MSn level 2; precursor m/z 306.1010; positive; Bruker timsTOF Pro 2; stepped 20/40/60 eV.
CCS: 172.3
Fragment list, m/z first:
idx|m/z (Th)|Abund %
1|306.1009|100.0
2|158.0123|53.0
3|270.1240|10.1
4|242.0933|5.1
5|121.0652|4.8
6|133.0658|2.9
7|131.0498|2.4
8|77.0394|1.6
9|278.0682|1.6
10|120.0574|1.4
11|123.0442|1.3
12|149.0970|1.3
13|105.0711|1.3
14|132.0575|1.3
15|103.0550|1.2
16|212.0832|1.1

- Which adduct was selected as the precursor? [M+H]+
- Chemical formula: C15H16ClN3O2
- Structure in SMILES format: c1(OCC)ccc2c(c1)CN(c1cn[nH]c(=O)c1Cl)CC2
